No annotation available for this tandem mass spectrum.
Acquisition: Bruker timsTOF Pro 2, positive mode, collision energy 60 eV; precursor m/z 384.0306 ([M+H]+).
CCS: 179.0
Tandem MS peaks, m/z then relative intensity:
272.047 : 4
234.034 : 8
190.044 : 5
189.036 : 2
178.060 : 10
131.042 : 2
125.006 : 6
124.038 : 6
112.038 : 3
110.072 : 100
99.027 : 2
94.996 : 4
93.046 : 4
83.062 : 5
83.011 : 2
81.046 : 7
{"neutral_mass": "383.0221", "precursor_ion": "C12H13F3N3O4S2+", "fragments": "178.060 C6H7F3N3+, 83.062 C4H7N2+", "formula": "C12H12F3N3O4S2", "rdbe": "7", "groups": "carboxylic acid; aniline nitrogen; sulfonamide; thiophene; pyrazole; trifluoromethyl", "smiles": "Cc1cc(S(=O)(=O)Nc2cc(C)n(CC(F)(F)F)n2)sc1C(=O)O"}
